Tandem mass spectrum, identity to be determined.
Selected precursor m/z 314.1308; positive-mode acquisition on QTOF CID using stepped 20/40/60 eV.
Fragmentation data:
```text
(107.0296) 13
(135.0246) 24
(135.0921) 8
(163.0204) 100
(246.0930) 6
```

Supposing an [M+H]+ ion, M works out to 314.1308 - 1.0073 = 313.1235 Da.
With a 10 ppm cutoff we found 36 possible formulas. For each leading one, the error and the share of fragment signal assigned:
C10H16FN9S +0.6 ppm, 100%
C14H17F2N3O3 -0.9 ppm, 96%
C17H16FN3O2 +2.8 ppm, 100%
Tie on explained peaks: C17H16FN3O2 vs C10H16FN9S. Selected C17H16FN3O2 at +2.8 ppm, RDBE 11.
Assigned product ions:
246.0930 C14H13FNO2+, loss of C3H4N2
163.0204 C9H4FO2+, loss of C8H13N3
135.0921 C8H11N2+, loss of C9H6FNO2
135.0246 C8H4FO+, loss of C9H13N3O
107.0296 C7H4F+, loss of C10H13N3O2
These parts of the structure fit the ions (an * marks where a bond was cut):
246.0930 *C1CCCCN1C(=O)c1ccc(F)c2occc12
163.0204 *C(=O)c1ccc(F)c2occc12
135.0921 *CCCCC(*)c1cn[nH]c1
135.0246 *c1ccc(F)c2occc12
These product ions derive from O=C(c1ccc(F)c2occc12)N1CCCCC1c1cn[nH]c1, molecular formula C17H16FN3O2.
